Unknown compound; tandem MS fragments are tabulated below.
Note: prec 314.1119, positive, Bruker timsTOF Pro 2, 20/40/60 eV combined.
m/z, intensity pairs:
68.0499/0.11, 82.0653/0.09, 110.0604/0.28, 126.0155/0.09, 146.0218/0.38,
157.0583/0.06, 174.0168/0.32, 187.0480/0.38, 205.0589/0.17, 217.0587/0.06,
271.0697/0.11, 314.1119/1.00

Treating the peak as [M+H]+ leaves a neutral of 314.1119 - 1.0073 = 313.1046 Da.
Tolerance 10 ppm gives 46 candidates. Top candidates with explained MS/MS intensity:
C14H14F3N3O2 +2.6 ppm, 100%
C12H11N9O2 +3.4 ppm, 100%
C11H15N5O6 +7.6 ppm, 100%
Both C14H14F3N3O2 and C12H11N9O2 account for the product ions equally. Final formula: C14H14F3N3O2 (+2.6 ppm, RDBE 8).
Major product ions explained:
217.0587 C9H8F3N2O+, loss of C5H7NO
205.0589 C8H8F3N2O+, loss of C6H7NO
187.0480 C8H6F3N2+, loss of C6H9NO2
174.0168 C7H3F3NO+, loss of C7H12N2O
146.0218 C6H3F3N+, loss of C8H12N2O2
126.0155 C6H2F2N+, loss of C8H13FN2O2
110.0604 C6H8NO+, loss of C8H7F3N2O
82.0653 C5H8N+, loss of C9H7F3N2O2
68.0499 C4H6N+, loss of C10H9F3N2O2
The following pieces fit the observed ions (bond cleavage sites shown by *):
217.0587 *CN(C)C(=O)c1ccc(C(F)(F)F)nc1
205.0589 *N(C)C(=O)c1ccc(C(F)(F)F)nc1
174.0168 *C(=O)c1ccc(C(F)(F)F)nc1
146.0218 *c1ccc(C(F)(F)F)nc1
Identified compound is N-[(3,5-dimethyl-1,2-oxazol-4-yl)methyl]-N-methyl-6-(trifluoromethyl)pyridine-3-carboxamide; C14H14F3N3O2; Cc1noc(C)c1CN(C)C(=O)c1ccc(C(F)(F)F)nc1
